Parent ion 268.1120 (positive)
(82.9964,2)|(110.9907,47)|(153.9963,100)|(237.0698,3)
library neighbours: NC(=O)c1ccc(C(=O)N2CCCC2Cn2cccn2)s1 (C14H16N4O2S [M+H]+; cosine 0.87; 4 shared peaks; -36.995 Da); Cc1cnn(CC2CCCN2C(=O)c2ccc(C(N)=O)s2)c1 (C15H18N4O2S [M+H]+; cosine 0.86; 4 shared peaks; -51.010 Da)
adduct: [M+H]+
neutral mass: 267.1041
formula: C12H17N3O2S
fragments: 237.0698 C11H13N2O2S+, 153.9963 C6H4NO2S+, 110.9907 C5H3OS+
smiles: N(C)C1CCCN(C(=O)c2ccc(C(N)=O)s2)C1
instrument: Bruker timsTOF Pro 2
collision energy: 40 eV
ccs: 164.2
